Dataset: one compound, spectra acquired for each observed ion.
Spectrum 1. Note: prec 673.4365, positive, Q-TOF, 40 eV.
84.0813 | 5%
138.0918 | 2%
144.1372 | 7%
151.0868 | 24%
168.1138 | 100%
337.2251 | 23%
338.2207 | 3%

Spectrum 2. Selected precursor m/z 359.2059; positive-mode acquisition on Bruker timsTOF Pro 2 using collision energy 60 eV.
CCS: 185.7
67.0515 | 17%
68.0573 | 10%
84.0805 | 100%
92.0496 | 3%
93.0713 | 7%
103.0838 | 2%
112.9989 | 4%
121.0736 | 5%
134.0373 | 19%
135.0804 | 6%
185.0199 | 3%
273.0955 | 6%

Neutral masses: 336.2146 from 673.4365 as [2M+H]+, 336.2167 from 359.2059 as [M+Na]+.
{"formula": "C17H28N4O3", "fragments": "from the [2M+H]+ precursor, 337.2251 C17H29N4O3+; 168.1138 C8H14N3O+; 151.0868 C8H11N2O+; 144.1372 C8H18NO+; 84.0813 C5H10N+", "smiles": "N(CC1(CCOC)CCC1)C(=O)NC1(c2noc(C)n2)CCCC1", "name": "3-{[1-(2-methoxyethyl)cyclobutyl]methyl}-1-[1-(5-methyl-1,2,4-oxadiazol-3-yl)cyclopentyl]urea"}
